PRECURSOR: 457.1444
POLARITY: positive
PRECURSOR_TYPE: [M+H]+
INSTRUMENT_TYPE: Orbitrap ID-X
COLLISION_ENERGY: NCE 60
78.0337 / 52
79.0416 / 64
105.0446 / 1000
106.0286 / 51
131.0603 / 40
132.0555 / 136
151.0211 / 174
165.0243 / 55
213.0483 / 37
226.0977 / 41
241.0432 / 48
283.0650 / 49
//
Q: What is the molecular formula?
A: C24H20N6O2S
Q: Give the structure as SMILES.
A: COc1ccc(-n2c(SCc3nc(-c4ccc(C)cc4)no3)nnc2-c2ccncc2)cc1
Q: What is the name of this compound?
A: JW74
